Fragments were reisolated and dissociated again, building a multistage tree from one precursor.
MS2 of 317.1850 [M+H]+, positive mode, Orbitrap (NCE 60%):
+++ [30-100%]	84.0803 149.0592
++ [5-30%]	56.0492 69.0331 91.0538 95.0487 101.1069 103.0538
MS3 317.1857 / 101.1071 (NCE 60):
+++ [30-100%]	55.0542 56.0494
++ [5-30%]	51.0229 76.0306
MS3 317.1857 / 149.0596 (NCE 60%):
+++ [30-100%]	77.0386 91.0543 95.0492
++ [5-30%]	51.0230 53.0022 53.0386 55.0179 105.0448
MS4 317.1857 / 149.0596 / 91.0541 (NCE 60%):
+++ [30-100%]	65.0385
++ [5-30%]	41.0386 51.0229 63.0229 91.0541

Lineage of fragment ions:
C18H25N2O3+, minus C13H12O3 gives C5H13N2+
C18H25N2O3+, minus C9H16N2O gives C9H9O2+, minus C2H2O2 gives C7H7+
FORMULA	C18H24N2O3
SMILES	CCc1ccc(O)c(C(=O)N2CCC(NC(=O)C3CC3)CC2)c1
